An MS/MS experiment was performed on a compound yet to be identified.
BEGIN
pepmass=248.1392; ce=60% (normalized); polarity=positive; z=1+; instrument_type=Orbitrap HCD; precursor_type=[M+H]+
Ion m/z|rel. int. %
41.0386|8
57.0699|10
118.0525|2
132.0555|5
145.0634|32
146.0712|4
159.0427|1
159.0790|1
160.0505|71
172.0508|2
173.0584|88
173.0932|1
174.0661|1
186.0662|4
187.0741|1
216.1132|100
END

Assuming [M+H]+, subtracting the adduct gives 248.1392 - 1.0073 = 247.1319 Da for the neutral.
Candidate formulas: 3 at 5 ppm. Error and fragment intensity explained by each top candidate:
C13H17N3O2 -0.6 ppm, 98%
C8H18ClN7 +2.8 ppm, 56%
C8H17F4N3O +4.6 ppm, 43%
Checked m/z 216.1132 again - fits C12H14N3O+ under C13H17N3O2, nothing fits under C8H18ClN7.
Formula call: C13H17N3O2 | -0.6 ppm | RDBE 7
Interpreting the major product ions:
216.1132 C12H14N3O+, loss of methanol (CH4O)
173.0584 C9H7N3O+, loss of C4H11O
160.0505 C8H6N3O+, loss of C5H12O
145.0634 C8H7N3+, loss of C5H11O2
132.0555 C7H6N3+, loss of C6H12O2
57.0699 C4H9+, loss of C9H9N3O2; butyl cation
41.0386 C3H5+, loss of C10H13N3O2
Proposed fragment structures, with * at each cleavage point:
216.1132 *C(=O)Nc1nc2ccc(CCCC)cc2[nH]1
173.0584 *Cc1ccc2nc(NC(*)=O)[nH]c2c1
160.0505 *C(=O)Nc1nc2ccc(*)cc2[nH]1
145.0634 *Cc1ccc2nc(N*)[nH]c2c1
Final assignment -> Parbendazole, C13H17N3O2, CCCCc1ccc2nc(NC(=O)OC)[nH]c2c1
Which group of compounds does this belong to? 2-benzimidazolylcarbamic acid esters
